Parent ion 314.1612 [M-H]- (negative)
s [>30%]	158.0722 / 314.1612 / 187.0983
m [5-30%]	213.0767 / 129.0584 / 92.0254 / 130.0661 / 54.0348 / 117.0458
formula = C16H21N5O2
groups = urea, pyridine, pyrazole
smiles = Cn1nccc1-c1ccc(CNC(=O)NC2CCOCC2)cn1
instrument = Orbitrap ID-X, MSn scans merged into one pseudo-MS2
collision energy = stepped or merged NCE 20/30/40/60
